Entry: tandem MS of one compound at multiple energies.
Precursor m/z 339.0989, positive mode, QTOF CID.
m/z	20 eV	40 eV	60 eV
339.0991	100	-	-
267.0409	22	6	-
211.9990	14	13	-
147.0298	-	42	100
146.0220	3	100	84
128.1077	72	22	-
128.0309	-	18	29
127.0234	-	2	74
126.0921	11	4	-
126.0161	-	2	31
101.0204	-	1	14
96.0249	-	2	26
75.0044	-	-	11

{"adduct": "[M+H]+", "fragments": "267.0409 C9H10F3N2O2S+, 211.9990 C6H5F3NO2S+, 146.0220 C6H3F3N+, 128.1077 C7H14NO+, 128.0309 C6H4F2N+, 126.0921 C7H12NO+", "formula": "C13H17F3N2O3S", "smiles": "CC1CN(S(=O)(=O)c2ccc(C(F)(F)F)nc2)C(C)(C)CO1"}
